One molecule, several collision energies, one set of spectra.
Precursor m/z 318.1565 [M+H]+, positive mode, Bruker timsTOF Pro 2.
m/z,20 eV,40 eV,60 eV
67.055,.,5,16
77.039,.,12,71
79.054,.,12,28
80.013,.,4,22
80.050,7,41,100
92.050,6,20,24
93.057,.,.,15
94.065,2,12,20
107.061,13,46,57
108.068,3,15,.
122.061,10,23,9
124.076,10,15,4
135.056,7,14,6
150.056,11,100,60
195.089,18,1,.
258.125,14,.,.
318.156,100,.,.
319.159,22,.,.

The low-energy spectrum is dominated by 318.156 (C15H20N5O3+), the high-energy spectrum by 80.050 (C5H6N+).
formula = C15H19N5O3
smiles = C1CCCc2onc(C(=O)N3CC(OC)C(c4c[nH]nn4)C3)c21
